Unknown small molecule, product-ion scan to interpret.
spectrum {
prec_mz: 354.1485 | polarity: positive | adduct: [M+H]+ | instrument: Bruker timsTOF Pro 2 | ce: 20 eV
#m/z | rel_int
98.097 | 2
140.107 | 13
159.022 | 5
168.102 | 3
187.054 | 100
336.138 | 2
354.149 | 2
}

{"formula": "C16H23N3O4S", "smiles": "CCOC(=O)c1sc(NC(=O)C(NC(C)=O)C2CCCC2)nc1C"}
